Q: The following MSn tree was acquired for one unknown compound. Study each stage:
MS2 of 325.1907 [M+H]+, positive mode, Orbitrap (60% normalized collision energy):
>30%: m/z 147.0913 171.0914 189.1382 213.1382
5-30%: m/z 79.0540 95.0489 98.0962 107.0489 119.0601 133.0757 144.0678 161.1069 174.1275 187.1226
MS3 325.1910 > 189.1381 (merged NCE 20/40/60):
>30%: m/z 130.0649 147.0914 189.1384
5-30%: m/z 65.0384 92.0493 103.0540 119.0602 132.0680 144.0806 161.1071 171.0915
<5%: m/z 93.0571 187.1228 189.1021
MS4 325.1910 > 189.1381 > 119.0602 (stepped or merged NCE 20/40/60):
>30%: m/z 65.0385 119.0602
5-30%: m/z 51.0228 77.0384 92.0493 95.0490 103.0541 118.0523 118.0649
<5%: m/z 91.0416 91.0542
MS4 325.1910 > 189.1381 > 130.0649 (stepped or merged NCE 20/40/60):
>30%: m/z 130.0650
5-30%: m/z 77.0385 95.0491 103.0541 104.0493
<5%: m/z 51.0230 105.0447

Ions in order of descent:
C20H25N2O2+ -(C8H8O2)-> C12H17N2+ -(C5H10)-> C7H7N2+
C20H25N2O2+ -(C8H8O2)-> C12H17N2+ -(C3H9N)-> C9H8N+
Formula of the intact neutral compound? C20H24N2O2. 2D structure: CC1CCN(c2ccccc2NC(=O)COc2ccccc2)CC1. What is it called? N-[2-(4-methylpiperidin-1-yl)phenyl]-2-phenoxyacetamide.
